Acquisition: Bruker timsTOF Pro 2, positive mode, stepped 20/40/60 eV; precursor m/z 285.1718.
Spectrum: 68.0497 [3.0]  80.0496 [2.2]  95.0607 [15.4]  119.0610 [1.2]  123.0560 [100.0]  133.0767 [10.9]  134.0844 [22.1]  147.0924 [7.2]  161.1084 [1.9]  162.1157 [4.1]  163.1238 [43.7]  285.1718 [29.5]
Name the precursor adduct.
[M+H]+
Chemical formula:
C16H20N4O
Write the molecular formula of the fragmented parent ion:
C16H21N4O+
Q: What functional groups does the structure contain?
amide; aniline nitrogen; benzene ring; imidazole
What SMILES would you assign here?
CCc1nc(C(=O)N2CCN(CC)c3ccccc32)c[nH]1
